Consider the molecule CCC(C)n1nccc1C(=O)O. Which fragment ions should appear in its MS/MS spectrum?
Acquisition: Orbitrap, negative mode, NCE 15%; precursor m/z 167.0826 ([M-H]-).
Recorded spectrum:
167.082:110[C8H11N2O2-] 123.093:87[C7H11N2-] 96.082:51 67.030:999[C3H3N2-]
